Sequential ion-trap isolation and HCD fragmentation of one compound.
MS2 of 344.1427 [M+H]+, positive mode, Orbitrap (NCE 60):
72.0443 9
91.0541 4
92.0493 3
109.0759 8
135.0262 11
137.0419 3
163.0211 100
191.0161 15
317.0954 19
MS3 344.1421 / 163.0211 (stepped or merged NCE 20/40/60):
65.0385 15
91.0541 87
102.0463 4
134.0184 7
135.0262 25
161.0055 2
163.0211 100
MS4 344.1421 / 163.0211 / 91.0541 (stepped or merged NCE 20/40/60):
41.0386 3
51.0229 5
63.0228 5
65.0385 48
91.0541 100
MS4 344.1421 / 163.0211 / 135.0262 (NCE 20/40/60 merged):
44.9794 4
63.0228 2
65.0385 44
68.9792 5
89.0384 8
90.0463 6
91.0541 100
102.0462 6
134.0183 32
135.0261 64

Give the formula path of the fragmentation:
C18H22N3O2S+, minus C9H15N3O gives C9H7OS+, minus CO gives C8H7S+
{"formula": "C18H21N3O2S", "name": "N2,N2-DIMETHYL-N5-[(PYRIDIN-4-YL)METHYL]-4,5,6,7-TETRAHYDRO-1-BENZOTHIOPHENE-2,5-DICARBOXAMIDE", "smiles": "CN(C)C(=O)c1cc2c(s1)CCC(C(=O)NCc1ccncc1)C2"}
